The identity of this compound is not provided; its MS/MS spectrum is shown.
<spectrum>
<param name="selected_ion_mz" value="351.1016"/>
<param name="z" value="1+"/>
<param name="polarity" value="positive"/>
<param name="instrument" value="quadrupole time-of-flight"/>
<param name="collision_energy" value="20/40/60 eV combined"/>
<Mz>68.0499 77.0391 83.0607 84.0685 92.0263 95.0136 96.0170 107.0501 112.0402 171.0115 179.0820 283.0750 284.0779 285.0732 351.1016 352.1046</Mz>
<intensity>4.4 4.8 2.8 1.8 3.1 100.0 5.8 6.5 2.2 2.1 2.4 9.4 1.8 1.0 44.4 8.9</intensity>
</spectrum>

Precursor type [M+H]+; M(neutral) = 351.1016 - 1.0073 = 350.0943 Da.
Elemental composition C16H18N2O5S (+1.9 ppm, RDBE 9), picked from 113 formulas within 10 ppm.
MS2 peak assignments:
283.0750 C12H15N2O4S+, loss of C4H4O
107.0501 C7H7O+, loss of C9H12N2O4S
95.0136 C5H3O2+, loss of C11H16N2O3S
92.0263 C6H4O+, loss of C10H15N2O4S
77.0391 C6H5+, loss of C10H14N2O5S; phenyl
68.0499 C4H6N+, loss of C12H13NO5S
Portions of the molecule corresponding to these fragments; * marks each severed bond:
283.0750 *C(=O)N1CCN(S(=O)(=O)c2cccc(OC)c2)CC1
107.0501 *c1cccc(OC)c1
95.0136 *C(=O)c1ccco1
92.0263 *Oc1cccc(*)c1
Our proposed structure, COc1cccc(S(=O)(=O)N2CCN(C(=O)c3ccco3)CC2)c1, matches the formula C16H18N2O5S.
